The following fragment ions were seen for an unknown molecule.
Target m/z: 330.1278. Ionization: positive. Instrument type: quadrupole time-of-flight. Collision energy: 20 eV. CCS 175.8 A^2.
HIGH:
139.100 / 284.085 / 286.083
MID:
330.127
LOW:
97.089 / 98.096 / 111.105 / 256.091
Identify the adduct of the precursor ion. [M+H]+. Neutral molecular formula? C16H21ClFNO3. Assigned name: 2-(3-chloro-4-fluorophenoxy)-1-[2-(ethoxymethyl)piperidin-1-yl]ethan-1-one. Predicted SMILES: CCOCC1CCCCN1C(=O)COc1ccc(F)c(Cl)c1.
